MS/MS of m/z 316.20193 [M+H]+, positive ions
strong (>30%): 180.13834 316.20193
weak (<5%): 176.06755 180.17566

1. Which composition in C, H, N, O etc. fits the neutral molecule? C18H25N3O2
2. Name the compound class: Amino acids, peptides, and analogues
3. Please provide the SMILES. N#CC1CC2CC2N1C(=O)C(N)C12CC3CC(CC(O)(C3)C1)C2
4. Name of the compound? Saxagliptin
5. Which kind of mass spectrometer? Orbitrap ID-X
6. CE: NCE 20%
